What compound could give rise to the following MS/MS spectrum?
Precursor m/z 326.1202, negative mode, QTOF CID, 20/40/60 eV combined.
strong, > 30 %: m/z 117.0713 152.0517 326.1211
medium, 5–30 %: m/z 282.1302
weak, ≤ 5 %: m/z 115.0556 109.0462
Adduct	[M-H]-
Neutral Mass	327.1271
Precursor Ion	C19H17FNO3-
Fragments	282.1302 C18H17FNO-; 152.0517 C8H7FNO-; 117.0713 C9H9-; 115.0556 C9H7-
Neutral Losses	CO2 (carbon dioxide) to 282.1302
Formula	C19H18FNO3
Rdbe	11
Groups	carboxylic acid; amide; benzene ring; pyrrolidine; aryl fluoride
Smiles	c1ccccc1C1CN(C(=O)c2cccc(F)c2C)CC1C(=O)O
